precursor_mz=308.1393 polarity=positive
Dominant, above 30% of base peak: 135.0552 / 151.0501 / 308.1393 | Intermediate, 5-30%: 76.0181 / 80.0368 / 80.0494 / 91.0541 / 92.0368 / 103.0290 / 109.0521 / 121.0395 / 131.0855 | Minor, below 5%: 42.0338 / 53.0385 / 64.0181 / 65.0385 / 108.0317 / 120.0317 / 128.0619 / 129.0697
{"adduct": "[M+H]+", "formula": "C18H17N3O2", "precursor_ion": "C18H18N3O2+", "fragments": "131.0855 C10H11+; 121.0395 C6H5N2O+; 109.0521 C6H7NO+; 103.0290 C6H3N2+; 92.0368 C5H4N2+; 91.0541 C7H7+; 80.0494 C5H6N+; 76.0181 C5H2N+", "diagnostic_ions": "91.0541 = benzyl/tropylium", "groups": "benzene ring, pyridine", "smiles": "Cn1ccc(-c2noc(C(c3ccccc3)C3CC3)n2)cc1=O", "instrument": "Orbitrap ID-X, MSn scans merged into one pseudo-MS2", "collision_energy": "merged NCE 20/40/45/60"}
